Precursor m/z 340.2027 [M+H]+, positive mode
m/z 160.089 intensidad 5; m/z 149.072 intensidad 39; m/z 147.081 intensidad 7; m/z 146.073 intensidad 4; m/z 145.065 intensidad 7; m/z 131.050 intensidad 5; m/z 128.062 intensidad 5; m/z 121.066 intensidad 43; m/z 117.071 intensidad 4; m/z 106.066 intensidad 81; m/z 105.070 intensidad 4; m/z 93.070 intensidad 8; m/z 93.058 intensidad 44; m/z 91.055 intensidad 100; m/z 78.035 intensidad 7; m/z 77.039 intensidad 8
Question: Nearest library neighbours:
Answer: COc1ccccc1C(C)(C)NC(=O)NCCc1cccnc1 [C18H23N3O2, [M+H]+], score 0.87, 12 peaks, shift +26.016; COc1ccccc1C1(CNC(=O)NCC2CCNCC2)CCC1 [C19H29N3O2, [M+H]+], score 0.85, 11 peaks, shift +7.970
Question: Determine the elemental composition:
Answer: C20H25N3O2
Question: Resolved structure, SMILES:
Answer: COc1ccccc1CC1CCCN1C(=O)NCCc1cccnc1
Question: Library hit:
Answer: 2-[(2-methoxyphenyl)methyl]-N-[2-(pyridin-3-yl)ethyl]pyrrolidine-1-carboxamide
Question: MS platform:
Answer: Bruker timsTOF Pro 2
Question: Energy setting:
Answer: 60 eV
Question: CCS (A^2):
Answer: 174.7
